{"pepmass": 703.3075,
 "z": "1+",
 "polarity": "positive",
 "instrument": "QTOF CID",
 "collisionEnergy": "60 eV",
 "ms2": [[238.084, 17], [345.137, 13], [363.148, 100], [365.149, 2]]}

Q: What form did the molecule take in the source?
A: [2M+Na]+
Q: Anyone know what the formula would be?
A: C20H21FN2O2
Q: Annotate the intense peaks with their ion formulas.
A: 363.148 C20H21FN2NaO2+, 345.137 C20H19FN2NaO+, 238.084 C13H13NNaO2+
Q: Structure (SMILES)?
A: Cc1cc(F)ccc1NC(=O)C(c1ccccc1)N1CCCCC1=O
